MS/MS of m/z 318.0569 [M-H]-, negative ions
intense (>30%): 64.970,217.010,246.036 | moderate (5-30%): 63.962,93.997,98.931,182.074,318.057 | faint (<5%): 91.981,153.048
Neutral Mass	319.0645
Formula	C13H18ClNO4S
Fragments	246.036 C10H13ClNO2S-; 217.010 C9H10ClO2S-; 93.997 CH4NO2S-; 64.970 HO2S-; 63.962 O2S-
Name	2-[N-methyl-2-chloro-5-(propan-2-yl)benzenesulfonamido]propanoic acid
Smiles	CC(C)c1ccc(Cl)c(S(=O)(=O)N(C)C(C)C(=O)O)c1
Instrument	Orbitrap ID-X, MSn scans merged into one pseudo-MS2
Collision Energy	merged NCE 20/30/40/60
